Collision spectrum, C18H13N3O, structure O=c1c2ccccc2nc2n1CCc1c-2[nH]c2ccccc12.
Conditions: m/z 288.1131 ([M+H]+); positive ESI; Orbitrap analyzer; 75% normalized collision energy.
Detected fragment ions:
92.0494	62%
115.0542	100%
120.0443	56%
142.0651	51%
144.0808	47%
145.0396	59%
169.0761	80%
242.0839	34%
244.0868	66%
271.0866	37%
273.0898	42%
286.0977	35%
